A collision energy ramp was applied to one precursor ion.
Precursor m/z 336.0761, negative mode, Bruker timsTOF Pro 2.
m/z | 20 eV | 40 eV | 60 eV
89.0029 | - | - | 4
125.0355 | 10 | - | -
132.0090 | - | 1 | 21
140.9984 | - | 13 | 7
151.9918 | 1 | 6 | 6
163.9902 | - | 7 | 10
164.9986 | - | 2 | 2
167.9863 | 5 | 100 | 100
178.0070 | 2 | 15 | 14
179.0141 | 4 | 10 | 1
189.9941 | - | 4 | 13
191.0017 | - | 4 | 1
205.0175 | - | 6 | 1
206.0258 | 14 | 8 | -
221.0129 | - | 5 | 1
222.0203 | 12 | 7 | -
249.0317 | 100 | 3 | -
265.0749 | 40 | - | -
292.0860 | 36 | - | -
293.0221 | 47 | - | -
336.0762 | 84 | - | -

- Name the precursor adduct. [M-H]-
- Give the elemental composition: C15H16ClN3O4
- SMILES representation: CCCOc1ccc(NC(=O)c2cc(C(=O)O)nn2C)cc1Cl
